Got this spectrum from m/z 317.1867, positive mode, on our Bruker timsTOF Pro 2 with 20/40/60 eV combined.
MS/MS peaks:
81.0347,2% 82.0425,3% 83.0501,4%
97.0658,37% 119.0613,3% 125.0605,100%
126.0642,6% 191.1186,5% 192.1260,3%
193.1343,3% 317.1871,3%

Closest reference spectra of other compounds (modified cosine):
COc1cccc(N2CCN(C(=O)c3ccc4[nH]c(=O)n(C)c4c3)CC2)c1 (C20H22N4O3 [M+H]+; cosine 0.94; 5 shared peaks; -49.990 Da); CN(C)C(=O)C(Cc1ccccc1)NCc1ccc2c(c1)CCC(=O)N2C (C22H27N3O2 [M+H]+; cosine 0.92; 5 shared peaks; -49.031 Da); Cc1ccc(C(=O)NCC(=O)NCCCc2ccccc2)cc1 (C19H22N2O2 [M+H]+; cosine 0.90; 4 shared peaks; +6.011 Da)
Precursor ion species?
[M+H]+
Exact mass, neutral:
316.1787
Molecular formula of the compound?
C18H24N2O3
Unsaturation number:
8
Elucidated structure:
COCc1ccc(CNc2ccccc2N2CCC(O)CC2)o1
